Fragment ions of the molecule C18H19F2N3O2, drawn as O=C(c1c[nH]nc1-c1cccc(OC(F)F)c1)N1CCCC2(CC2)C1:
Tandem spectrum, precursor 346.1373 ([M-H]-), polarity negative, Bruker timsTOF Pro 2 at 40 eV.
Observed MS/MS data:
| m/z | rel. int. | ion |
|---|---|---|
| 160.033 | 245 |  |
| 185.036 | 142 | C10H5N2O2- |
| 188.039 | 199 | C10H5FN2O- |
| 189.046 | 233 | C10H6FN2O- |
| 215.026 | 123 | C11H4FN2O2- |
| 216.034 | 110 | C11H5FN2O2- |
| 244.053 | 44 | C12H7FN3O2- |
| 278.130 | 319 | C17H16N3O- |
| 296.140 | 91 | C17H18N3O2- |
| 298.136 | 114 | C17H17FN3O- |
| 326.131 | 856 | C18H17FN3O2- |
| 346.137 | 999 | C18H18F2N3O2- |
